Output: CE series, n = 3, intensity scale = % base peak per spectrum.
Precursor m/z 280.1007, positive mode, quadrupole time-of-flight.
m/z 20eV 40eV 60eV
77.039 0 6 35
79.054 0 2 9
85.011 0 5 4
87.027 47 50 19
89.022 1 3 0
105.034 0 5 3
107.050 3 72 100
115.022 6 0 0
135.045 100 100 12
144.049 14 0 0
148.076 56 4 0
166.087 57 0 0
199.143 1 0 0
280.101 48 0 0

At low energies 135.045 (C8H7O2+) dominates the spectrum; 107.050 (C7H7O+) does so at high energies.
{"adduct": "[M+H]+", "fragments": "166.087 C9H12NO2+; 148.076 C9H10NO+; 144.049 C6H10NOS+; 135.045 C8H7O2+; 107.050 C7H7O+; 87.027 C4H7S+; 77.039 C6H5+", "formula": "C14H17NO3S", "smiles": "CN(Cc1ccc(C(=O)O)cc1)C(=O)C1CCSC1"}
